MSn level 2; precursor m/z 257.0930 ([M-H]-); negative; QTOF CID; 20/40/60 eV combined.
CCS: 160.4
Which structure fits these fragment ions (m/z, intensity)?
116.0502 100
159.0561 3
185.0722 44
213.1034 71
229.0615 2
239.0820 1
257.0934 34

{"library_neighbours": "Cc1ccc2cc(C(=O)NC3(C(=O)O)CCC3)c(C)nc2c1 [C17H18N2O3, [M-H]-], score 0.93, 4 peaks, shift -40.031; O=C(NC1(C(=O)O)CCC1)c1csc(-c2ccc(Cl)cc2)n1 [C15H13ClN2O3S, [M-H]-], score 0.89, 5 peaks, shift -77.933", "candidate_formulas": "C14H14N2O3 (-0.6 ppm), C9H15ClN6O (+2.7 ppm), C8H15N6O2P (+3.4 ppm), C9H17F3N2OS (-4.2 ppm), C12H19O4P (-7.0 ppm); 24 CHNOPSFCl formulas within 10 ppm", "formula": "C14H14N2O3", "fragments": "213.1034 C13H13N2O-; 185.0722 C11H9N2O-; 116.0502 C8H6N-", "smiles": "O=C(NC1(C(=O)O)CCC1)c1cc2ccccc2[nH]1"}
